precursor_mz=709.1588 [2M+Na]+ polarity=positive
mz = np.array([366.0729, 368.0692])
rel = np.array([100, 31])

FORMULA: C16H14ClN5O2
FRAGMENTS: 366.0729 C16H14ClN5NaO2+
INSTRUMENT: Bruker timsTOF Pro 2
COLLISION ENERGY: 20 eV
CCS: 269.5
